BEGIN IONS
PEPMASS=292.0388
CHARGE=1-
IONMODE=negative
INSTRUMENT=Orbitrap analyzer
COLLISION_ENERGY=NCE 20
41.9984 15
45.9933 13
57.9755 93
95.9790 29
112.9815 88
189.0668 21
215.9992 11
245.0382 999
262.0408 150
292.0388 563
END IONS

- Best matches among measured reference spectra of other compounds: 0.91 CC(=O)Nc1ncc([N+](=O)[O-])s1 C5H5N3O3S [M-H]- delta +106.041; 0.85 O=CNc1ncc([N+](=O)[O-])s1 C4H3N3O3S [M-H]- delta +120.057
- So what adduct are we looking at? [M-H]-
- Neutral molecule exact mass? 293.0470
- Formula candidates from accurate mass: C13H4FN7O (-0.2 ppm), C12H11N3O4S (-3.2 ppm), C9H13Cl2N5O2 (+4.9 ppm); 26 CHNOPSFCl formulas within 5 ppm
- Chemical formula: C12H11N3O4S
- Main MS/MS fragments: 262.0408 C12H10N2O3S-, 245.0382 C12H9N2O2S-, 112.9815 C3HN2OS-
- Any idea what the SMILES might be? CCOc1ccc(C(=O)Nc2ncc([N+](=O)[O-])s2)cc1
